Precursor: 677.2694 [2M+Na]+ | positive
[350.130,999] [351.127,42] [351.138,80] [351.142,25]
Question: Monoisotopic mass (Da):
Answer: 327.1405
Question: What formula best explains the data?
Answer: C18H21N3OS
Question: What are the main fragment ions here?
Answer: 350.130 C18H21N3NaOS+
Question: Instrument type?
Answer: Bruker timsTOF Pro 2
Question: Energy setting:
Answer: stepped 20/40/60 eV
Question: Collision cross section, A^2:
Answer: 278.2
